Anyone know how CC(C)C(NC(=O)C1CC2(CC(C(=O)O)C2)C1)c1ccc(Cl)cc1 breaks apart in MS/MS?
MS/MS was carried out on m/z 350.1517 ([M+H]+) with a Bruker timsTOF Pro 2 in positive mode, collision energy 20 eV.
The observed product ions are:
167.0627:100 125.0156:24 184.0975:18 350.1520:14 166.0867:11 139.0315:2
